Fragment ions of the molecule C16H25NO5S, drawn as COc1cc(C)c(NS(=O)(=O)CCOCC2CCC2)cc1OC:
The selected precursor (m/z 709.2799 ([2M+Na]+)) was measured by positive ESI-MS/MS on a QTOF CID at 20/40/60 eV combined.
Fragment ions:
366.1350, 100 C16H25NNaO5S+; 166.0865, 13 C9H12NO2+; 302.1723, 2
CCS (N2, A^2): 257.5
